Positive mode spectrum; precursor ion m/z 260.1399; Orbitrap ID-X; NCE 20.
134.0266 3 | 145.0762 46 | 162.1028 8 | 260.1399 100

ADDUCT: [M+H]+
NEUTRAL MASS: 259.1321
FORMULA: C14H17N3O2
SMILES: Cc1cccc2nc(CNC(=O)C3CCOC3)cn12
